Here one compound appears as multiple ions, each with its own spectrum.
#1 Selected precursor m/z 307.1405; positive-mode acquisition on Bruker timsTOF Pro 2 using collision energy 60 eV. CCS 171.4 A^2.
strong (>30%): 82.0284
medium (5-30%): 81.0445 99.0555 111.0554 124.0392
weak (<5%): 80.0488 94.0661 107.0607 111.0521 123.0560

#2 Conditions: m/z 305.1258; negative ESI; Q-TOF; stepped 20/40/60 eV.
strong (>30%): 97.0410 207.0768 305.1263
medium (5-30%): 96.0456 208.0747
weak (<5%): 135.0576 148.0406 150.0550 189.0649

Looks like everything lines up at 306.1332 from 307.1405 as [M+H]+, 306.1331 from 305.1258 as [M-H]- neutral.
formula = C14H18N4O4
fragments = from the [M+H]+ precursor, 124.0392 C6H6NO2+, 111.0554 C5H7N2O+, 99.0555 C4H7N2O+, 82.0284 C4H4NO+, 81.0445 C4H5N2+
smiles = Cc1noc(C)c1C(=O)NC1COCC1Oc1cnn(C)c1
name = 3,5-dimethyl-N-[(3S,4S)-4-[(1-methyl-1H-pyrazol-4-yl)oxy]oxolan-3-yl]-1,2-oxazole-4-carboxamide
